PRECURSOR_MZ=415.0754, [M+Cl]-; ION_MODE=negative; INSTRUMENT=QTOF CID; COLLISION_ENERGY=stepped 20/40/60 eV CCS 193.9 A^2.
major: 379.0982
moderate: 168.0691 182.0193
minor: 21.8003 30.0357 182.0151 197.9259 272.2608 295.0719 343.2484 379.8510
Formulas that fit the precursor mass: C17H18ClFN4O3 (+2.2 ppm), C12H19Cl2FN8O (+4.5 ppm), C20H17ClN4O2 (+5.2 ppm); 163 CHNOPSFCl formulas within 10 ppm
Based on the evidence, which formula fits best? C17H18ClFN4O3
Which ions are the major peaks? 379.0982 C17H17ClFN4O3-
Report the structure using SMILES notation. Cc1c(C(=O)NC2CCC(C(=O)O)CC2)nnn1-c1ccc(F)c(Cl)c1
